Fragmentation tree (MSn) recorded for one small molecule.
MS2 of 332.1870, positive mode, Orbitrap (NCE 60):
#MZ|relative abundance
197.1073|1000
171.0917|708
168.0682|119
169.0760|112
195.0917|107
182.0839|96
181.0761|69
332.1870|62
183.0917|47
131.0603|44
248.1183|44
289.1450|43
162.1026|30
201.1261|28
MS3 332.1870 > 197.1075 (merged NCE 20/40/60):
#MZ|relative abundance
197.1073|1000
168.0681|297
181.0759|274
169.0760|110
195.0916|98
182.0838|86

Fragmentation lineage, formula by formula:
C20H22N5+ -(C7H9N3)-> C13H13N2+
Q: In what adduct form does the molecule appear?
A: [M+H]+
Q: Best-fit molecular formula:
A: C20H21N5
Q: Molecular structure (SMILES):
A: c1cnc2nc(C3CCN(c4ccnc(C5CC5)n4)CC3)ccc2c1
